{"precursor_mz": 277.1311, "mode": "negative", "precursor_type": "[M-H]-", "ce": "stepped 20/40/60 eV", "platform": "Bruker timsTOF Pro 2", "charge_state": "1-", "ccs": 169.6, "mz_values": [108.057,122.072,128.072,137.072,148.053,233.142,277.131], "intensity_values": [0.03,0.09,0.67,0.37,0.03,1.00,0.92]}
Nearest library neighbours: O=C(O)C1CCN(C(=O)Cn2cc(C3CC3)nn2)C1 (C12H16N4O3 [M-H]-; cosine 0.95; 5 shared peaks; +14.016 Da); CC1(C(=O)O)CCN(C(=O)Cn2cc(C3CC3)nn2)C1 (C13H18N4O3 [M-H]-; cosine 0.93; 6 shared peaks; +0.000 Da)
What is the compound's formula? C13H18N4O3
Annotated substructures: carboxylic acid; amide; piperidine
Can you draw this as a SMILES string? O=C(O)C1CCCN(C(=O)Cn2cc(C3CC3)nn2)C1
